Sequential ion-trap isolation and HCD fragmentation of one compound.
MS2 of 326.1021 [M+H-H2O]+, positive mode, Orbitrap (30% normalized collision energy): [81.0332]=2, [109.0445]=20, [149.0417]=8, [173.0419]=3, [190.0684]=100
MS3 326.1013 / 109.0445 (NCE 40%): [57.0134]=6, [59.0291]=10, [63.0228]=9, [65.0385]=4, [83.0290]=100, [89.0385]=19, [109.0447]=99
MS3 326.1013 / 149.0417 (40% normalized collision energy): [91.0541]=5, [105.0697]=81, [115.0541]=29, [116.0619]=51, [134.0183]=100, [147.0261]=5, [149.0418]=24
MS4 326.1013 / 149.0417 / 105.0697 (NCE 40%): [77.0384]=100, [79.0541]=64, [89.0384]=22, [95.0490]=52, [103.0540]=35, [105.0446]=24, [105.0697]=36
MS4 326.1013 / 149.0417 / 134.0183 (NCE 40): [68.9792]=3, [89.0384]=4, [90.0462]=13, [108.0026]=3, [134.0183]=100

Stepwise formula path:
C19H17FNOS+, minus C12H11NOS gives C7H6F+
C19H17FNOS+, minus C10H8FNO gives C9H9S+, minus CS gives C8H9+
C19H17FNOS+, minus C10H8FNO gives C9H9S+, minus CH3 gives C8H6S+
Deduce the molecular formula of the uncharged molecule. C19H18FNO2S
Structural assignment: CC(O)(CNC(=O)Cc1ccc(F)cc1)c1cc2ccccc2s1
Name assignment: N-[2-(1-benzothiophen-2-yl)-2-hydroxypropyl]-2-(4-fluorophenyl)acetamide
